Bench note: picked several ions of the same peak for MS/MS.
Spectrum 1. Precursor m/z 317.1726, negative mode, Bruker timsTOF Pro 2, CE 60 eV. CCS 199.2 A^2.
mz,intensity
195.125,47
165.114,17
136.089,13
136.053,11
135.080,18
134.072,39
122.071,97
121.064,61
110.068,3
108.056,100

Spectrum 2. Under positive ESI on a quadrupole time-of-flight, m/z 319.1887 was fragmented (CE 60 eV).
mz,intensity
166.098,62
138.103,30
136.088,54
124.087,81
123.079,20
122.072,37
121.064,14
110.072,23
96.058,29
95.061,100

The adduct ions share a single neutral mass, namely 318.1799 from 317.1726 as [M-H]-; 318.1814 from 319.1887 as [M+H]+.
Composition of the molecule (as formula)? C15H22N6O2
Can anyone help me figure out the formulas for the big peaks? from the [M+H]+ precursor, 166.098 C8H12N3O+, 136.088 C7H10N3+, 124.087 C6H10N3+, 122.072 C6H8N3+, 95.061 C5H7N2+
Give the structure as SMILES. Cc1n[nH]c(C2CCOC2CN(C)C(=O)Cn2nccc2C)n1
